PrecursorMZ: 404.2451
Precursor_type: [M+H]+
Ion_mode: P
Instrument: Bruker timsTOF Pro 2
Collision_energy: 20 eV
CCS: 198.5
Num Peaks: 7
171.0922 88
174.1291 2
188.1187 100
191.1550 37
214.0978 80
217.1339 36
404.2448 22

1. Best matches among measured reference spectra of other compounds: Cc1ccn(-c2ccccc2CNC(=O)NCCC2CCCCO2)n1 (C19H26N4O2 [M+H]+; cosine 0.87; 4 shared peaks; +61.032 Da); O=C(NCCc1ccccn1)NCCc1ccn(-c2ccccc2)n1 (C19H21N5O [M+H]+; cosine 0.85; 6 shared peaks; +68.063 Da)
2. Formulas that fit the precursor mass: C18H34ClF4N3 (+0.2 ppm), C24H29N5O (+1.5 ppm), C17H34N5O4P (+7.4 ppm); 47 CHNOPSFCl formulas within 10 ppm
3. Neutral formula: C24H29N5O
4. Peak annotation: 217.1339 C13H17N2O+; 214.0978 C12H12N3O+; 191.1550 C12H19N2+; 188.1187 C11H14N3+; 171.0922 C11H11N2+
5. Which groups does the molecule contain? tertiary amine; urea; benzene ring; piperidine; imidazole
6. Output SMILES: c1(C(NC(=O)NC2CCN(Cc3ccccc3)CC2)c2nccn2C)ccccc1
